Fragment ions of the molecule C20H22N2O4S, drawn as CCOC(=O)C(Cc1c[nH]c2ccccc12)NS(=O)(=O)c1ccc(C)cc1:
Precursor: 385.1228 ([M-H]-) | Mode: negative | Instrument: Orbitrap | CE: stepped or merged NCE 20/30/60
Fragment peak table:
	63.9617[22] (O2S-)
	91.0545[9] (C7H7-)
	106.0653[2]
	107.0494[3]
	155.0159[100] (C7H7O2S-)
	170.0268[9] (C7H8NO2S-)
	255.0550[2]
	311.0838[6]
	385.1205[4] (C20H21N2O4S-)
